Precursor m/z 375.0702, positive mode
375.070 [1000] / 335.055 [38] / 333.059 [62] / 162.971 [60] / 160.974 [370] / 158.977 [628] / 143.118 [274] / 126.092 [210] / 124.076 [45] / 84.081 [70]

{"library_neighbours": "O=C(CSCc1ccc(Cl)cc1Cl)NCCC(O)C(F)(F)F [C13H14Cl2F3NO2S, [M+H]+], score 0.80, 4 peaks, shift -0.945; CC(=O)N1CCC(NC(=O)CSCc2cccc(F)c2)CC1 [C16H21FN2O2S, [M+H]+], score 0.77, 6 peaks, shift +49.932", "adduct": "[M+H]+", "candidate_formulas": "C10H15ClF3N6O2P (-1.5 ppm), C16H20Cl2N2O2S (+1.8 ppm), C19H10N4O5 (-5.9 ppm); 178 CHNOPSFCl formulas within 10 ppm", "formula": "C16H20Cl2N2O2S", "precursor_ion": "C16H21Cl2N2O2S+", "smiles": "CC(=O)N1CCC(NC(=O)CSCc2ccc(Cl)cc2Cl)CC1", "instrument": "Bruker timsTOF Pro 2", "collision_energy": "20 eV", "ccs": "178.4"}
